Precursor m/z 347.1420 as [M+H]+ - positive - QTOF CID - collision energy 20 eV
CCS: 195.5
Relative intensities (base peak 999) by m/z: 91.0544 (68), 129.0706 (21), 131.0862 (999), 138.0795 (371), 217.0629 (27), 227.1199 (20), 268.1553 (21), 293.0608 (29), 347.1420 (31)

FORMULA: C18H22N2O3S
SMILES: c1ccccc1C1CC(Nc2ccc(NS(C)(=O)=O)c(OC)c2)C1
